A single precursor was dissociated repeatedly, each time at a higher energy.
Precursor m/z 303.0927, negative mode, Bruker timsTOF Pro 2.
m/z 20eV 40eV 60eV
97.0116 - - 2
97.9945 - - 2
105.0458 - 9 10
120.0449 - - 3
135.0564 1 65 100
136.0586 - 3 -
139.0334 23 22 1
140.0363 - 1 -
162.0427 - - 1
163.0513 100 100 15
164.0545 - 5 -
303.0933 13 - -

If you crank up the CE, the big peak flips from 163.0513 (C8H7N2O2-) to 135.0564 (C7H7N2O-).
Ionized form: [M-H]-. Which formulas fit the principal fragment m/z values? 163.0513 C8H7N2O2-; 139.0334 C6H7N2S-; 135.0564 C7H7N2O-; 105.0458 C6H5N2-. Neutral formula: C14H16N4O2S. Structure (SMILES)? Cc1nc(C)c(CC(=O)Nc2nc(C3CC3)cs2)c(=O)[nH]1. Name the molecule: N-(4-cyclopropyl-1,3-thiazol-2-yl)-2-(2,4-dimethyl-6-oxo-1,6-dihydropyrimidin-5-yl)acetamide.
